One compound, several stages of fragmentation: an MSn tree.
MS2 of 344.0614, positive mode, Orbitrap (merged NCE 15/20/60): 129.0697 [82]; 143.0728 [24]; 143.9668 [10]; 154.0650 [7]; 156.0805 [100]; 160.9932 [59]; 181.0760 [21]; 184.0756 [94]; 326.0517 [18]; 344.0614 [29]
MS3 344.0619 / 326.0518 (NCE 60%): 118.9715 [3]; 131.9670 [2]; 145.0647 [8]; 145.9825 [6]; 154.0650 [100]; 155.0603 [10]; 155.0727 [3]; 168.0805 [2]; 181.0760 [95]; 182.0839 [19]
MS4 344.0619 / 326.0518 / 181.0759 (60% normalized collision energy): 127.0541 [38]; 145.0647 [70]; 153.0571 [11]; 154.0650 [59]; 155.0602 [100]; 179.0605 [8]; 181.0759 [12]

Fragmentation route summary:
C17H15ClN3OS+, minus H2O gives C17H13ClN3S+, minus C5H4ClNS gives C12H9N2+
Q: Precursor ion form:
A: [M+H]+
Q: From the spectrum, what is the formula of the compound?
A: C17H14ClN3OS
Q: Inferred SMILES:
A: O=C(CNc1cccc2ccccc12)NN=Cc1ccc(Cl)s1
